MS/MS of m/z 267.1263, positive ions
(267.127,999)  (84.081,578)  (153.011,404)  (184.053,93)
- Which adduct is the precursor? [M+H]+
- Neutral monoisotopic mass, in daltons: 266.1186
- Formula: C14H19ClN2O
- Annotated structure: Cc1cc(C(=O)N(C)C2CCNCC2)ccc1Cl
- Instrument: Bruker timsTOF Pro 2
- Energy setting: 20 eV
- Collision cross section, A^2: 166.6
